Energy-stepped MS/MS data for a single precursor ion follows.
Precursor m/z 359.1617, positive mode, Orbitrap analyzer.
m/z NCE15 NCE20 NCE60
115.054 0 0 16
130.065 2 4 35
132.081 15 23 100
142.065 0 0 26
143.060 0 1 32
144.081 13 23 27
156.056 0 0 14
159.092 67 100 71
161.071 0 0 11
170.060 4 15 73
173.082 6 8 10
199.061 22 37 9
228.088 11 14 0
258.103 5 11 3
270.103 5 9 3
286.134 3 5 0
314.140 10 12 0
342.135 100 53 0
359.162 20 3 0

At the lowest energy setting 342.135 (C20H16N5O+) is the base peak; at the highest, 132.081 (C9H10N+) is.
Ionized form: [M+H]+
Predicted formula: C20H18N6O
Structural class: Organoheterocyclic compounds > Indoles and derivatives > Tryptamines and derivatives
Proposed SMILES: NC(Cc1c[nH]c2ccccc12)C(=O)NN=Cc1ccc2nccnc2c1
Compound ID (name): Rhosin
